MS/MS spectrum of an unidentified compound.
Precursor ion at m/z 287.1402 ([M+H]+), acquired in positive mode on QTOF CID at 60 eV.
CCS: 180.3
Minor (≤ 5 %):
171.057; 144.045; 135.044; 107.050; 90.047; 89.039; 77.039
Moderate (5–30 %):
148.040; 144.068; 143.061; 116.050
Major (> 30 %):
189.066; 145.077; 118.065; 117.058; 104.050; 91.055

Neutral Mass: 286.1317
Precursor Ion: C16H19N2O3+
Fragments: 189.066 C10H9N2O2+; 145.077 C9H9N2+; 144.068 C9H8N2+; 143.061 C9H7N2+; 91.055 C7H7+
Diagnostic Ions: 77.039 = phenyl
Formula: C16H18N2O3
Rdbe: 9
Groups: ester, benzene ring, imidazole
Smiles: n1ccn(-c2ccc(C(=O)OCC3CCOCC3)cc2)c1
